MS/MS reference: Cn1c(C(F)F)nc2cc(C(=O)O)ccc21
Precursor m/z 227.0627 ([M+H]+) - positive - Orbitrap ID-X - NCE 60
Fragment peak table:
207.0566 0.79, 187.0504 0.82, 177.0661 0.54, 163.0667 0.40, 159.0553 0.21, 143.0605 0.45, 133.0761 0.76, 131.0604 0.29, 116.0495 0.21, 92.0494 1.00, 90.0338 0.37, 65.0385 0.26
